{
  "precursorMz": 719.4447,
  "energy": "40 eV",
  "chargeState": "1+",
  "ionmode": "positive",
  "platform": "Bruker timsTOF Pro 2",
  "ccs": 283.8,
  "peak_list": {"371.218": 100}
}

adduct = [2M+Na]+
formula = C17H28N6O2
precursor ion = C34H56N12NaO4+
